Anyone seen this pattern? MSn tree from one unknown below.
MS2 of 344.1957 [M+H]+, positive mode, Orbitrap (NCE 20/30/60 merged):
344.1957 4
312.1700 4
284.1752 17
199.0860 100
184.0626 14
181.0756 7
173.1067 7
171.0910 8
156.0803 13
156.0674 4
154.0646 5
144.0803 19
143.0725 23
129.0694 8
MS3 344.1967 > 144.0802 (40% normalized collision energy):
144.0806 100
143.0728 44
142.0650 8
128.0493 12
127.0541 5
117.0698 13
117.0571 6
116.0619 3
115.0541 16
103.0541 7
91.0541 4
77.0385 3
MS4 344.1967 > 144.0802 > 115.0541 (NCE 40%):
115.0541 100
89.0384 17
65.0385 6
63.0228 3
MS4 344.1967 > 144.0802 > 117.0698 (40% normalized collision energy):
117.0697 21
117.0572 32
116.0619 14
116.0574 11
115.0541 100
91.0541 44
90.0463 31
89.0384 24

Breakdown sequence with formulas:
C19H26N3O3+ -(C9H16N2O3)-> C10H10N+ -(CH3N)-> C9H7+
C19H26N3O3+ -(C9H16N2O3)-> C10H10N+ -(CHN)-> C9H9+
FORMULA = C19H25N3O3
CLASS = Carboxylic acids and derivatives
SMILES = COC(=O)C(CC(C)C)NC(=O)N1CCc2c([nH]c3ccccc23)C1
